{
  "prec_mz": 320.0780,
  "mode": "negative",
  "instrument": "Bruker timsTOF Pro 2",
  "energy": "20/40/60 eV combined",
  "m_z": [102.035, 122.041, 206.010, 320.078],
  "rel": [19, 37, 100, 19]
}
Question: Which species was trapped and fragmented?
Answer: [M-H]-
Question: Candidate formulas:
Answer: C13H15ClF3N3O (-0.9 ppm), C13H17F2NO4S (+2.0 ppm), C13H12FN5O4 (-6.4 ppm); 64 CHNOPSFCl formulas within 10 ppm
Question: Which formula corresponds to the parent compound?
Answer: C13H17F2NO4S
Question: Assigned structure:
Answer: CCC(C)(CNS(=O)(=O)c1ccc(C(F)F)cc1)C(=O)O
